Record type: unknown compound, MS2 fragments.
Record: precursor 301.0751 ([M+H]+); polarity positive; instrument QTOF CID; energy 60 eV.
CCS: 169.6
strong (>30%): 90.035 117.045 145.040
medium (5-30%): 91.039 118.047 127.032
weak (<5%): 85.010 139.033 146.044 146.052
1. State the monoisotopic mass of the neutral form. 300.0681
2. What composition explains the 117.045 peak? C7H5N2+
3. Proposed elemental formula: C14H12N4O2S
4. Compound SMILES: O=C(Nc1nc2c(s1)COCC2)c1cccc2cn[nH]c12
